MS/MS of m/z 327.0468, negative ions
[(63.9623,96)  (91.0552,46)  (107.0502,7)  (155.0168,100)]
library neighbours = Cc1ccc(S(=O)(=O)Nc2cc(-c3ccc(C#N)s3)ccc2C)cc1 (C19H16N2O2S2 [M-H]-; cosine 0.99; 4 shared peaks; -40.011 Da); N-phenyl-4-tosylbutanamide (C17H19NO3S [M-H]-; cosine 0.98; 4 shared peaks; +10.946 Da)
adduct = [M-H]-
neutral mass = 328.0551
formula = C13H16N2O4S2
smiles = O=S(=O)(NN=C1CSC(C(=O)OC)C1)c1ccc(C)cc1
instrument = Orbitrap ID-X, MSn scans merged into one pseudo-MS2
collision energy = merged NCE 15/20/40/60
